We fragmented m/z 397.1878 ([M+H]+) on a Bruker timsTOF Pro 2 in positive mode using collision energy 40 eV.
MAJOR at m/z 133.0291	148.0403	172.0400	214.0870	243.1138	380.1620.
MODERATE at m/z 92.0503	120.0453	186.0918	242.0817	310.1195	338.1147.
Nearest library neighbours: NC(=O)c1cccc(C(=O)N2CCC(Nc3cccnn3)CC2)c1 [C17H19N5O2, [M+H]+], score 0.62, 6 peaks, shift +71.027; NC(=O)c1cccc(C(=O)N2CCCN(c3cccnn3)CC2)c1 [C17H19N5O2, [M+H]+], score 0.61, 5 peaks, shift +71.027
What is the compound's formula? C21H24N4O4
Looking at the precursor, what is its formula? C21H25N4O4+
Which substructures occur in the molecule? amide, benzene ring, pyrrolidine
Deduced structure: NC(=O)c1cccc(C(=O)N2CC3CN(C(=O)c4cc(C(C)C)no4)CC3C2)c1
